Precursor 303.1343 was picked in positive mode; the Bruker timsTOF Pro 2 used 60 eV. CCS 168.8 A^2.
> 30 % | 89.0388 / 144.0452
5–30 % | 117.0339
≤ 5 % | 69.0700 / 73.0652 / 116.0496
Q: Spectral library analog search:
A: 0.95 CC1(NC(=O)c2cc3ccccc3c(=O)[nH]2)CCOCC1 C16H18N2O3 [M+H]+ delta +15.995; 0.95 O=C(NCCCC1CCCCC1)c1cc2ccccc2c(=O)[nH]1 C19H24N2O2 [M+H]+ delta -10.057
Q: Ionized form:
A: [M+H]+
Q: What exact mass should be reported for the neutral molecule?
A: 302.1267
Q: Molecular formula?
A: C16H18N2O4
Q: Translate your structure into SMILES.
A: CC(C)(CCC(=O)O)NC(=O)c1cc2ccccc2c(=O)[nH]1
Q: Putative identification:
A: 4-methyl-4-[(1-oxo-1,2-dihydroisoquinolin-3-yl)formamido]pentanoic acid
